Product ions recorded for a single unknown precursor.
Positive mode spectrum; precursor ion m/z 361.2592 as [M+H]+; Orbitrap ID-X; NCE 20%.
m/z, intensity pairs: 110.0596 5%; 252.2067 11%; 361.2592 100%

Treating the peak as [M+H]+ leaves a neutral of 361.2592 - 1.0073 = 360.2519 Da.
Exam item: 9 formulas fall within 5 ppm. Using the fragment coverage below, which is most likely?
C15H33ClN8 +0.7 ppm, 67%
C20H32N4O2 -1.7 ppm, 100%
C13H29FN10O +2.6 ppm, 100%
C17H33FN4O3 -4.8 ppm, 100%
Coverage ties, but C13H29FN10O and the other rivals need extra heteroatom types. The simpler C20H32N4O2 is right (-1.7 ppm; RDBE 7).
Main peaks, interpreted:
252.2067 C14H26N3O+, loss of C6H7NO
110.0596 C6H8NO+, loss of C14H25N3O
Fragment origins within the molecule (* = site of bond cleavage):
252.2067 *N1CCC(OCC#CCN2CCN(C)CC2)CC1
110.0596 *Cc1c(C)noc1C
The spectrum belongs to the C20H32N4O2 compound Cc1noc(C)c1CN1CCC(OCC#CCN2CCN(C)CC2)CC1.
